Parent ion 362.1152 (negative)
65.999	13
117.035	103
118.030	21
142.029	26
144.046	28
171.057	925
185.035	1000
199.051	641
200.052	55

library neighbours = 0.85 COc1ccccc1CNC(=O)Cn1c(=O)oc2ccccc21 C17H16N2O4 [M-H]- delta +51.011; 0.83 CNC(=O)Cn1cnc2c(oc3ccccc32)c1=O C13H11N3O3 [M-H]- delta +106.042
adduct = [M-H]-
formula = C20H17N3O4
precursor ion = C20H16N3O4-
smiles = c1ccc(OC)cc1CNC(=O)Cn1cnc2c(oc3ccccc32)c1=O
instrument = Bruker timsTOF Pro 2
collision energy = 40 eV
ccs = 189.1
